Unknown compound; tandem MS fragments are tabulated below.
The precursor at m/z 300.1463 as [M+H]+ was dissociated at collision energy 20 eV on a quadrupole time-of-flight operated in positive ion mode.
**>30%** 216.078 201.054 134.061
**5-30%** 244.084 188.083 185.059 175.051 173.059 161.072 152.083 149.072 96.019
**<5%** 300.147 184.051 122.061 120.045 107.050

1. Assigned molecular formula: C15H17N5O2
2. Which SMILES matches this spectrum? COc1ccccc1-c1noc(-c2cn(C(C)(C)C)nn2)n1
3. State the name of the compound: 5-(1-tert-butyl-1H-1,2,3-triazol-4-yl)-3-(2-methoxyphenyl)-1,2,4-oxadiazole
